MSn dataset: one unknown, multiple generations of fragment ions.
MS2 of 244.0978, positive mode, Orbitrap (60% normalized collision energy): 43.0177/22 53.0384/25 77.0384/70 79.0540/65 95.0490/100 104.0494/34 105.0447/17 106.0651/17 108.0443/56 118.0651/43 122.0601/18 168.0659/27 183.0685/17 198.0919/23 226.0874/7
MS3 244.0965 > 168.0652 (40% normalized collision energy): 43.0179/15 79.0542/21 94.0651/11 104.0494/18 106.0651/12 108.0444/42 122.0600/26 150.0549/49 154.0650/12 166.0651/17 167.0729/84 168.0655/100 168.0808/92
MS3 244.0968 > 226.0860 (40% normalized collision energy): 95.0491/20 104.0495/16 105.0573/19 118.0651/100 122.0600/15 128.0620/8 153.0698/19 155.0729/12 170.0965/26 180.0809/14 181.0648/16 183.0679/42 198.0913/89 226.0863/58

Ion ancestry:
C14H14NO3+ -(C6H4)-> C8H10NO3+
C14H14NO3+ -(H2O)-> C14H12NO2+
1. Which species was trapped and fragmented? [M+H]+
2. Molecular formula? C14H13NO3
3. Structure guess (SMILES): Cc1cc(=O)n(-c2ccccc2)c(C)c1C(=O)O
4. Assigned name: 2,4-dimethyl-6-oxo-1-phenyl-1,6-dihydropyridine-3-carboxylic acid
